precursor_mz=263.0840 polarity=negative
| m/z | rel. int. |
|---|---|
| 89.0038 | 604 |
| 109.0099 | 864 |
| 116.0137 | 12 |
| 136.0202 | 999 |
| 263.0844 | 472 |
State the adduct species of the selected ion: [M-H]-. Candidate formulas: C13H13FN2O3 (+1.0 ppm), C8H14ClFN6O (+4.2 ppm), C8H16N4O4S (+7.8 ppm); 26 CHNOPSFCl formulas within 10 ppm. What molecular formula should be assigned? C13H13FN2O3. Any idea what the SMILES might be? O=c1c2c(F)ccc(O)c2cnn1C1CCCOC1. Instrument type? Bruker timsTOF Pro 2. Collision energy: 20/40/60 eV combined. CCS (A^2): 157.4.
